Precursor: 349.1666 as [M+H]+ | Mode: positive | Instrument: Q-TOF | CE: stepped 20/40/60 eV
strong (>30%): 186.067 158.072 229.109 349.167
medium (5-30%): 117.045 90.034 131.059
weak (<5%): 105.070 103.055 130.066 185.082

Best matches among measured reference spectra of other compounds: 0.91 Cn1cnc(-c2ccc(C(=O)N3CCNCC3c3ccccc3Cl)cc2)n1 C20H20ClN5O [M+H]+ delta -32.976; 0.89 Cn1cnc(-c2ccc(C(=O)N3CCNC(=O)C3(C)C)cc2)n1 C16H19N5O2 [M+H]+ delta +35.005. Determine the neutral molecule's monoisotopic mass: 348.1586. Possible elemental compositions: C13H20N10S (0.0 ppm), C20H20N4O2 (+2.0 ppm), C14H27F3O4S (+3.2 ppm), C18H30Cl2O2 (-8.5 ppm), C17H21F5N2 (-9.1 ppm); 63 CHNOPSFCl formulas within 10 ppm. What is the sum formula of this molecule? C20H20N4O2. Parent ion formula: C20H21N4O2+. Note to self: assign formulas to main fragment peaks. 229.109 C12H13N4O+; 186.067 C10H8N3O+; 158.072 C9H8N3+; 105.070 C8H9+; 90.034 C6H4N+. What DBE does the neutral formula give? 13. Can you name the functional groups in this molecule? amide, benzene ring, morpholine. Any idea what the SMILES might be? Cc1nnc(-c2ccc(C(=O)N3CCOCC3c3ccccc3)cc2)[nH]1.
